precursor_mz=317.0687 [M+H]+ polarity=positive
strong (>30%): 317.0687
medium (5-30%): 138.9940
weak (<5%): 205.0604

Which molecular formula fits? C16H13ClN2O3
The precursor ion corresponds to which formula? C16H14ClN2O3+
What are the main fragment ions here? 205.0604 C10H9N2O3+; 138.9940 C7H4ClO+
Can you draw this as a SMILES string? COc1cc(C)c2c(N)c(C(=O)c3ccc(Cl)cc3)oc2n1
MS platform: Orbitrap ID-X
Collision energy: NCE 20%
